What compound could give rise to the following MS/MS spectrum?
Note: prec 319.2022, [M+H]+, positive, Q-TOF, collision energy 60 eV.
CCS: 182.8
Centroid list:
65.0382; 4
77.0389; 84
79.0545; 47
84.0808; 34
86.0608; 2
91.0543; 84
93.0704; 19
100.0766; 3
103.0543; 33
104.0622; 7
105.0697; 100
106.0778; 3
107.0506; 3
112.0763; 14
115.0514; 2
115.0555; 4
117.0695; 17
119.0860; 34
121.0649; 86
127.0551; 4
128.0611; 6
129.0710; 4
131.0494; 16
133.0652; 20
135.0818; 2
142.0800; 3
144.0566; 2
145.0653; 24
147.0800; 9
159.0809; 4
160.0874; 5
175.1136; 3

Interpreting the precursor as [M+H]+ gives M = 319.2022 - 1.0073, i.e. 318.1949 Da.
17 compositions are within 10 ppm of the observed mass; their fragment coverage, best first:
C18H26N2O3 +1.8 ppm, 100%
C16H23FN6 -6.0 ppm, 95%
C11H23FN8O2 +6.7 ppm, 82%
C13H24F2N6O -9.6 ppm, 81%
C16H23FN6 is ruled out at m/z 107.0506, a fragment that C18H26N2O3 explains as C7H7O+.
Top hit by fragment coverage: C18H26N2O3 [+1.8 ppm, RDBE 7]
Sub-formulas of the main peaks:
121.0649 C8H9O+, loss of C10H18N2O2
119.0860 C9H11+, loss of C9H16N2O3
105.0697 C8H9+, loss of C10H18N2O3
91.0543 C7H7+, loss of C11H20N2O3; benzyl/tropylium
84.0808 C5H10N+, loss of C13H17NO3
79.0545 C6H7+, loss of C12H20N2O3
77.0389 C6H5+, loss of C12H22N2O3; phenyl
Fragments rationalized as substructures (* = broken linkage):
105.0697 *Cc1ccc(C)cc1*
91.0543 *c1ccc(C)cc1*
Spectrum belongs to N-{[2-(cyclopropylmethoxy)-4-methylphenyl]methyl}-2-acetamido-2-methylpropanamide (C18H26N2O3); structure given as CC(=O)NC(C)(C)C(=O)NCc1ccc(C)cc1OCC1CC1.
